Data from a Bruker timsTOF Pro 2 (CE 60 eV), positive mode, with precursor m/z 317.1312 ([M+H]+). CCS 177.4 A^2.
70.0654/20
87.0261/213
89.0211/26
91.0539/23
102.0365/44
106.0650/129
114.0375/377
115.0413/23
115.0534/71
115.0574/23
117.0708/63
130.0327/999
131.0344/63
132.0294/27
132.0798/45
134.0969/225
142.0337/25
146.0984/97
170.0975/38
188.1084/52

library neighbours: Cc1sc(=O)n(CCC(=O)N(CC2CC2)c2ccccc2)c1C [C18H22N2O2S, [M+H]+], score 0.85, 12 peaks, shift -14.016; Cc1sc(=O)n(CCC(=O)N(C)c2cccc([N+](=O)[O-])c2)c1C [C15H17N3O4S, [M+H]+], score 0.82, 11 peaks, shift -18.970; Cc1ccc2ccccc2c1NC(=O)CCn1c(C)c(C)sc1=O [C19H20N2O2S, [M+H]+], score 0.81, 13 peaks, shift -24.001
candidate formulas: C14H24ClF3S (0.0 ppm), C17H20N2O2S (-2.0 ppm), C22H17FO (-7.7 ppm); 53 CHNOPSFCl formulas within 10 ppm
formula: C17H20N2O2S
precursor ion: C17H21N2O2S+
name: N-(2,3-dihydro-1H-inden-5-yl)-3-(4,5-dimethyl-2-oxo-2,3-dihydro-1,3-thiazol-3-yl)propanamide
smiles: Cc1sc(=O)n(CCC(=O)Nc2ccc3c(c2)CCC3)c1C
